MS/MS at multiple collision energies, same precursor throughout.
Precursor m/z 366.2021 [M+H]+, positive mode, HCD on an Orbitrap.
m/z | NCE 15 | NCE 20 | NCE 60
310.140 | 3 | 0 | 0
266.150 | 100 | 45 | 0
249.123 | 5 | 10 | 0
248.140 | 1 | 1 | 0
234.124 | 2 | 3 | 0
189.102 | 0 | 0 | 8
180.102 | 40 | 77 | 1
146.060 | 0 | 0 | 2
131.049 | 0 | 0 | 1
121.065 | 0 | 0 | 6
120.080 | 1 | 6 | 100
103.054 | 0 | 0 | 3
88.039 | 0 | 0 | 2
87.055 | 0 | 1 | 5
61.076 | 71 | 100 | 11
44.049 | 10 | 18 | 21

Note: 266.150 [C13H20N3O3+] is the top peak at low CE, replaced by 120.080 [C8H10N+] once the energy is high.
Formula	C18H27N3O5
Smiles	COC(=O)C(Cc1ccccc1)NC(=O)NCCNC(=O)OC(C)(C)C
